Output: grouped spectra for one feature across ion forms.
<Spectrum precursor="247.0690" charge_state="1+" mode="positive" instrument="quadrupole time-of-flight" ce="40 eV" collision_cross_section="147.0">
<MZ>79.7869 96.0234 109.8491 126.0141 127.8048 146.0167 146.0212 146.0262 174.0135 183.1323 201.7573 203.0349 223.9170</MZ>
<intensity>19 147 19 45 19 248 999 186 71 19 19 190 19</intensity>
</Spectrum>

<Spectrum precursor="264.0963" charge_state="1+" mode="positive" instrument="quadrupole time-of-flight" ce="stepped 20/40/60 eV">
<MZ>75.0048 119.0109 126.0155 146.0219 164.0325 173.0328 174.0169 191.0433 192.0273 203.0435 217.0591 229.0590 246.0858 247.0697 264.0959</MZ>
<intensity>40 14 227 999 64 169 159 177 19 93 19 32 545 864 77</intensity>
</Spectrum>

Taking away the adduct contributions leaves 263.0883 from 247.0690 as [M+H-NH3]+; 263.0890 from 264.0963 as [M+H]+.
1. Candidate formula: C10H12F3N3O2
2. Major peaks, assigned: from the [M+H-NH3]+ precursor, 146.0212 C6H3F3N+, 126.0141 C6H2F2N+
3. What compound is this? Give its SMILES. NC(CO)CNC(=O)c1ccc(C(F)(F)F)cn1
